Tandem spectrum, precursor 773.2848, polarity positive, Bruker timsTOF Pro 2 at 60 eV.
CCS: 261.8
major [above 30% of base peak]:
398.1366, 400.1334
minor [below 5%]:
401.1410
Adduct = [2M+Na]+
Formula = C18H22ClN5O2
